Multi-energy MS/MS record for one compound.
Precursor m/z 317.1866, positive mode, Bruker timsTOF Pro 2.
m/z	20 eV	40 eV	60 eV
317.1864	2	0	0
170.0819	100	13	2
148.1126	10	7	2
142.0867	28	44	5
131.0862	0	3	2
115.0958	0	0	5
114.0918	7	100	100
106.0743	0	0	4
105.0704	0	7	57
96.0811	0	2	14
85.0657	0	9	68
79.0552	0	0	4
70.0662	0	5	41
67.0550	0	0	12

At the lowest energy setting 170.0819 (C8H12NO3+) is the base peak; at the highest, 114.0918 (C6H12NO+) is.
Q: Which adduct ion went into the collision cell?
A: [M+H]+
Q: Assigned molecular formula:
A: C18H24N2O3
Q: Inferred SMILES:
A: O=C(CN1CCCCC(O)C1=O)N1CCCc2ccccc2C1
Q: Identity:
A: 3-hydroxy-1-[2-oxo-2-(2,3,4,5-tetrahydro-1H-2-benzazepin-2-yl)ethyl]azepan-2-one
